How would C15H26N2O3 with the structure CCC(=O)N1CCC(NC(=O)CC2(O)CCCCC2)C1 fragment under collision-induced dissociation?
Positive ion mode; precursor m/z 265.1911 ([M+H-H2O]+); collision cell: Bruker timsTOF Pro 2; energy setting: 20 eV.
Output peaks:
Peak m/z	I
70.068	7
87.093	7
125.108	4
143.118	100
144.101	10
191.153	8
209.166	80
265.191	64
CCS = 170.3
